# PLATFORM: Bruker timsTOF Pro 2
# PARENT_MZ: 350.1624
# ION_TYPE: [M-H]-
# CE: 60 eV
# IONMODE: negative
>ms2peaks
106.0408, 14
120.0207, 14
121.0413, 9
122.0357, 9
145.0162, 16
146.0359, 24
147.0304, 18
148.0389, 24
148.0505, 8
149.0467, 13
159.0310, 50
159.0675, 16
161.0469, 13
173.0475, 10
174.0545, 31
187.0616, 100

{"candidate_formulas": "C19H21N5O2 (+0.4 ppm), C13H27Cl2N7 (-2.3 ppm), C14H21F4N5O (+4.1 ppm), C15H29NO6S (-5.4 ppm), C11H26ClN9S (-6.7 ppm); 40 CHNOPSFCl formulas within 10 ppm", "formula": "C19H21N5O2", "fragments": "187.0616 C9H7N4O-, 159.0310 C7H3N4O-, 146.0359 C7H4N3O-", "smiles": "Cc1cc(C)c(N2CCC(Nc3ncnc4onc(C)c34)C2=O)c(C)c1"}
